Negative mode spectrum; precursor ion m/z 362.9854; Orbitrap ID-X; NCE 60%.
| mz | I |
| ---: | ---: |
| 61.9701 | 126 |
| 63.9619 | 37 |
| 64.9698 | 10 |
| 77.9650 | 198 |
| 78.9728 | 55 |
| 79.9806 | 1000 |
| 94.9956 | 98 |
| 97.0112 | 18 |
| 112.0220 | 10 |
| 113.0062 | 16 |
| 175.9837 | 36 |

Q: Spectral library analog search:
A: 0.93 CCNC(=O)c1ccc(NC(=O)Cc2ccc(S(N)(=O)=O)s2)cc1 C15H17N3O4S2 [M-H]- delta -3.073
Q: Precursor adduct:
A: [M+Cl]-
Q: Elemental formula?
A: C10H11F3N2O3S2
Q: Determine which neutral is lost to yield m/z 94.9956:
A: C5H8ClF3N2O3S
Q: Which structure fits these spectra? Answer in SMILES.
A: C1CC1(NC(=O)Cc1ccc(S(N)(=O)=O)s1)C(F)(F)F
